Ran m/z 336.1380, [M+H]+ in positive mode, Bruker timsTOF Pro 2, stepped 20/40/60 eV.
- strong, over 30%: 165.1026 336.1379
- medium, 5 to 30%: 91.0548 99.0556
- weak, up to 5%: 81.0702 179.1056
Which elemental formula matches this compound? C16H21N3O3S. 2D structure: Cc1ccccc1S(=O)(=O)NC1CCC(Cc2nnc(C)o2)C1.
